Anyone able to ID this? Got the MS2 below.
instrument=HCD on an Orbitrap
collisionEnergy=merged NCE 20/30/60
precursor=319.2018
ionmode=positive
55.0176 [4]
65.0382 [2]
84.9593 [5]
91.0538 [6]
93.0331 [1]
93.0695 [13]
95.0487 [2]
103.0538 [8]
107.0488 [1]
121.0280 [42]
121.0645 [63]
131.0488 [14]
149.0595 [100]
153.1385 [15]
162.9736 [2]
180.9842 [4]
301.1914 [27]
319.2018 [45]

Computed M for [M+H]+: 319.2018 - 1.0073 = 318.1945
With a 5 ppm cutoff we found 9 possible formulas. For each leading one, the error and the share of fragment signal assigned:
C18H26N2O3 +0.6 ppm, 97%
C11H26N8OS -1.6 ppm, 76%
C13H27ClN6O +3.3 ppm, 44%
m/z 121.0280 is explained by C18H26N2O3 as C7H5O2+; no subformula of C11H26N8OS matches it.
Formula C18H26N2O3 matches the most product ion signal (+0.6 ppm, 7 rings plus double bonds).
So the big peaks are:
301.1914 C18H25N2O2+, loss of water (H2O)
153.1385 C9H17N2+, loss of C9H10O3
149.0595 C9H9O2+, loss of C9H18N2O
131.0488 C9H7O+, loss of C9H20N2O2
121.0645 C8H9O+, loss of C10H18N2O2
121.0280 C7H5O2+, loss of C11H22N2O
93.0695 C7H9+, loss of C11H18N2O3
Parts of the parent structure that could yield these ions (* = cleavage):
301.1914 *C(CN1CCN(C(=O)c2ccccc2OCC)CC1)C1CC1
153.1385 *C(CN1CCN(*)CC1)C1CC1
149.0595 *C(=O)c1ccccc1OCC
121.0645 *c1ccccc1OCC
Hence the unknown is C(O)(CN1CCN(C(=O)c2ccccc2OCC)CC1)C1CC1, corresponding to C18H26N2O3.
